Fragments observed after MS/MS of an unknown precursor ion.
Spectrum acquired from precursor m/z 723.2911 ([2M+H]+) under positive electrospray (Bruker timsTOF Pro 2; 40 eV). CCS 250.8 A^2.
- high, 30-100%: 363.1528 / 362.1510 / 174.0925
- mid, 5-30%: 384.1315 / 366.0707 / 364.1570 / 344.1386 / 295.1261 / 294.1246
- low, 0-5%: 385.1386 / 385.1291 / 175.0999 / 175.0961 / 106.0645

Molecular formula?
C21H19N3O3
Structure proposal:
C1CC1C(=O)Nc1cccc(CNC(=O)c2cc3ccccc3c(=O)[nH]2)c1
Compound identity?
N-[(3-cyclopropaneamidophenyl)methyl]-1-oxo-1,2-dihydroisoquinoline-3-carboxamide
